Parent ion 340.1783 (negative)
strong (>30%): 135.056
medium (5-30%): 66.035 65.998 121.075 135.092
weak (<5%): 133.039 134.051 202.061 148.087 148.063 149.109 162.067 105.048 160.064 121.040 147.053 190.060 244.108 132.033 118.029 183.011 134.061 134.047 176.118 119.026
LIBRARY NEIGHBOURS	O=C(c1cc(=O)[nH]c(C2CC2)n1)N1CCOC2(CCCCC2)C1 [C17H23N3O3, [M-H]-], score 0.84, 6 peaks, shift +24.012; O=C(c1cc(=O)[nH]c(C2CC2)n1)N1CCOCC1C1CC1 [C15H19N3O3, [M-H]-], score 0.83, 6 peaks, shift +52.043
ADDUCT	[M-H]-
FORMULA	C18H23N5O2
FRAGMENTS	202.061 C10H8N3O2-; 135.092 C8H11N2-; 135.056 C7H7N2O-; 133.039 C7H5N2O-; 121.075 C7H9N2-; 66.035 C4H4N-
RDBE	10
GROUPS	amide; piperidine; imidazole; pyrimidine
SMILES	Cc1nc(C2CCCN(C(=O)c3cc(=O)[nH]c(C4CC4)n3)C2)[nH]c1C
INSTRUMENT	Bruker timsTOF Pro 2
COLLISION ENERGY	60 eV
CCS	187.7
